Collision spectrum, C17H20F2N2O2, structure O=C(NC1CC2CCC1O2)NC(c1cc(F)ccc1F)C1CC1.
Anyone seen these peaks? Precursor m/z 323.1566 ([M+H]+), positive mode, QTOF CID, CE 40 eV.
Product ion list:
70.0653 (4), 72.0444 (6), 77.0388 (9), 79.0546 (40), 96.0811 (17), 97.0651 (31), 98.0603 (3), 114.0918 (68), 127.0358 (100), 139.0358 (4), 142.0467 (9), 147.0610 (13), 152.0436 (6), 165.0510 (4), 167.0671 (83), 184.0936 (19)
CCS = 174.1
